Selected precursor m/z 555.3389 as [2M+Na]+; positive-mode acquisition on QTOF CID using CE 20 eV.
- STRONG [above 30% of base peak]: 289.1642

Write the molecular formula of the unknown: C13H22N4O2
Which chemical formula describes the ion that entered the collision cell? C26H44N8NaO4+
